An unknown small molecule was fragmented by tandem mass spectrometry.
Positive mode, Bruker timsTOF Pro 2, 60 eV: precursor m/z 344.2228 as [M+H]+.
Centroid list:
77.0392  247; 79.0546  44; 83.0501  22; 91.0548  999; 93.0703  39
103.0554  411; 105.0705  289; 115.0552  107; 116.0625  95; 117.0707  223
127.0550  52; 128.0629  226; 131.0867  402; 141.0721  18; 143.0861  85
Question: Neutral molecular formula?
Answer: C21H29NO3
Question: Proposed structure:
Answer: c1(C2(C(=O)NC3CC(OCC)C34CCC4)CCOCC2)ccccc1
